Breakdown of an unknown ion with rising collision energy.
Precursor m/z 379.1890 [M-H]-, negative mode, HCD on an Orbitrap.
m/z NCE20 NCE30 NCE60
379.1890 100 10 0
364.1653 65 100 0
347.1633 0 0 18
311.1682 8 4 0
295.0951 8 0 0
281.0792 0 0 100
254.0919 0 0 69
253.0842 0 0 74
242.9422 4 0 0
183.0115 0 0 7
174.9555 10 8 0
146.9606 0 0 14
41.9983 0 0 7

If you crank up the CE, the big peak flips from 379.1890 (C20H23N6O2-) to 281.0792 (C13H9N6O2-).
fragments	364.1653 C19H20N6O2-, 347.1633 C19H19N6O-, 281.0792 C13H9N6O2-, 253.0842 C12H9N6O-
formula	C20H24N6O2
smiles	COc1ccc(Nc2ncnc3c2cnn3C)cc1NC(=O)C1CCCCC1
